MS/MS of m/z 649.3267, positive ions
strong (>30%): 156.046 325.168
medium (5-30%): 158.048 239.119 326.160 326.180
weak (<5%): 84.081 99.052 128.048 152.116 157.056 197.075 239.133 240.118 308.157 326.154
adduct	[2M+H]+
formula	C18H20N4O2
precursor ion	C36H41N8O4+
fragments	239.119 C15H15N2O+, 156.046 C10H6NO+, 128.048 C9H6N+
smiles	O=C(c1ccnc2ccccc12)N1CCCC(N2CCNC2=O)C1
instrument	Bruker timsTOF Pro 2
collision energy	60 eV
